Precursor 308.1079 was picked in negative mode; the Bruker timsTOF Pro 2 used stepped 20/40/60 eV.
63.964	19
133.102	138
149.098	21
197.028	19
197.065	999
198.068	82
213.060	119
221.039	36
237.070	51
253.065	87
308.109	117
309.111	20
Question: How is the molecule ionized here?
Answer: [M-H]-
Question: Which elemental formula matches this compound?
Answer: C14H19N3O3S
Question: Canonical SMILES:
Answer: CCc1nonc1NS(=O)(=O)c1ccc(C(C)(C)C)cc1
